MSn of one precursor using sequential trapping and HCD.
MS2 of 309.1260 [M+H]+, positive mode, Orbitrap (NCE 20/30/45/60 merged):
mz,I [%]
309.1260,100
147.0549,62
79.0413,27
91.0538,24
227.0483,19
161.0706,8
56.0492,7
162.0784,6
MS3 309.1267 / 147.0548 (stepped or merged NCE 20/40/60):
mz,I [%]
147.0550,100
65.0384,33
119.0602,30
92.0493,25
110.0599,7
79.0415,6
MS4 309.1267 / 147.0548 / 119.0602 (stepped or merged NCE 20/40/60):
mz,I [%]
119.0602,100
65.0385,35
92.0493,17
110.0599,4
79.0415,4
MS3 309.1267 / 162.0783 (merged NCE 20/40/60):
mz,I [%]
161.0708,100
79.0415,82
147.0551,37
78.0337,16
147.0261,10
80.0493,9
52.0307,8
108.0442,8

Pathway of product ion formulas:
C15H21N2O3S+, minus C7H14O2S gives C8H7N2O+, minus CO gives C7H7N2+
C15H21N2O3S+, minus C6H11O2S gives C9H10N2O+
Formula	C15H20N2O3S
Smiles	O=C(c1cccnc1)N1CC(S(=O)(=O)C2CCCCC2)C1
